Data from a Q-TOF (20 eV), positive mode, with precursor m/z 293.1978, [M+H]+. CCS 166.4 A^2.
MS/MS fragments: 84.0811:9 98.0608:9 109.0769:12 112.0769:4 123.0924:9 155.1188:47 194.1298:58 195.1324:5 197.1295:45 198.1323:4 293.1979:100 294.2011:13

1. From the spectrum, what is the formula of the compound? C15H24N4O2
2. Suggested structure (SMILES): [nH]1nc(C)c(C2COCCN2CC(=O)N(C)C2CC2)c1C
